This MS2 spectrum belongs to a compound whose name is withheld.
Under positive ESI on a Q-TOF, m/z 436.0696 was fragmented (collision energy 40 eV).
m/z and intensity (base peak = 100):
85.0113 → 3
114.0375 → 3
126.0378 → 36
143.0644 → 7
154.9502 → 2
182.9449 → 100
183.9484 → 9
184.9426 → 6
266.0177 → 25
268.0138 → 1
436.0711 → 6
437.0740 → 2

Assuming [M+H]+, subtracting the adduct gives 436.0696 - 1.0073 = 435.0623 Da for the neutral.
The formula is C19H22BrN3O2S (+1.6 ppm, RDBE 10).
Fragment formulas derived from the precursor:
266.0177 C12H13BrNO+, loss of C7H10N2OS
182.9449 C7H4BrO+, loss of C12H19N3OS
143.0644 C6H11N2S+, loss of C13H12BrNO2
126.0378 C6H8NS+, loss of C13H15BrN2O2
Fragment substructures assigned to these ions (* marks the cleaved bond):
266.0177 *C1CCN(C(=O)c2ccc(Br)cc2)CC1
182.9449 *C(=O)c1ccc(Br)cc1
143.0644 *NCCc1csc(C)n1
126.0378 *CCc1csc(C)n1
Identified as 1-(4-bromobenzoyl)-N-[2-(2-methyl-1,3-thiazol-4-yl)ethyl]piperidine-4-carboxamide (C19H22BrN3O2S); SMILES: c1(Br)ccc(C(=O)N2CCC(C(=O)NCCc3csc(C)n3)CC2)cc1
